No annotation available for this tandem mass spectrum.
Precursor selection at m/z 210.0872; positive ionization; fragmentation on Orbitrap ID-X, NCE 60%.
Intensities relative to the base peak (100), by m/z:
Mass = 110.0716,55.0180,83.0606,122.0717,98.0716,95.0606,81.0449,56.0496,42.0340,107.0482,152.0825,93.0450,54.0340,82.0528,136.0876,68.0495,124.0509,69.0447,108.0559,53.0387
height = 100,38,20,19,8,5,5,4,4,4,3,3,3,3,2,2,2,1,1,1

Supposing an [M+H]+ ion, M works out to 210.0872 - 1.0073 = 209.0799 Da.
Only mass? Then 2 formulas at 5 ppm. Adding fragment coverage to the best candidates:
C7H13F2N3S +0.5 ppm, 68%
C9H11N3O3 -0.6 ppm, 100%
Under C9H11N3O3, m/z 55.0180 reads as C3H3O+; under C7H13F2N3S it has no valid formula.
The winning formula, C9H11N3O3, shows a -0.6 ppm deviation and RDBE 6.
Main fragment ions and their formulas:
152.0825 C7H10N3O+, loss of C2H2O2
122.0717 C6H8N3+, loss of C3H4O3
110.0716 C5H8N3+, loss of C4H4O3
95.0606 C5H7N2+, loss of C4H5NO3
83.0606 C4H7N2+, loss of C5H5NO3
81.0449 C4H5N2+, loss of C5H7NO3
56.0496 C3H6N+, loss of C6H6N2O3
55.0180 C3H3O+, loss of C6H9N3O2
42.0340 C2H4N+, loss of C7H8N2O3
Identified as N1(CC(=O)O)C(=O)CCn2nc(C)cc21 (molecular formula C9H11N3O3).
Similar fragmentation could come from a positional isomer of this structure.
